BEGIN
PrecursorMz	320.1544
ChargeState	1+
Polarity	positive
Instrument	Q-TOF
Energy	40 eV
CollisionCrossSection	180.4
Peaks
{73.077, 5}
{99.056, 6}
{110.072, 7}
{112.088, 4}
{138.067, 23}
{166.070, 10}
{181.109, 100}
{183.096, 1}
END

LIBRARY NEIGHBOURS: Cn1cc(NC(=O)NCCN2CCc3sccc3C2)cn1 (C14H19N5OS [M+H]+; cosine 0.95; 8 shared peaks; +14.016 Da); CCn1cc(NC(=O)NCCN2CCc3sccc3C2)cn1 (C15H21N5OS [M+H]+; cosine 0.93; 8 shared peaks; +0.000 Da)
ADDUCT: [M+H]+
FORMULA: C15H21N5OS
PRECURSOR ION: C15H22N5OS+
GROUPS: tertiary amine, urea, thiophene, pyrazole
SMILES: Cc1nn(C)cc1NC(=O)NCCN1CCc2sccc2C1
